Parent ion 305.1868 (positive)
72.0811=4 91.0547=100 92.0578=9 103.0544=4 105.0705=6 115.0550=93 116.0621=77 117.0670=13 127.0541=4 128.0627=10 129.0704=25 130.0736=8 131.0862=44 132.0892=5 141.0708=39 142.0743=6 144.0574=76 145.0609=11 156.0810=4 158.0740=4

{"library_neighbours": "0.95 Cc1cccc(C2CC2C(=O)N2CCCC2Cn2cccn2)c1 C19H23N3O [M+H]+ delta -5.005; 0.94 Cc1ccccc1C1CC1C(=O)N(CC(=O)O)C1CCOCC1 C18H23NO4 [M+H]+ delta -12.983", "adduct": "[M+H]+", "neutral_mass": "304.1787", "formula": "C17H24N2O3", "diagnostic_ions": "91.0547 = benzyl/tropylium", "smiles": "c1cccc(C)c1C1CC1C(=O)N(CCN(C)C)CC(=O)O", "instrument": "Bruker timsTOF Pro 2", "collision_energy": "60 eV", "ccs": "175.4"}
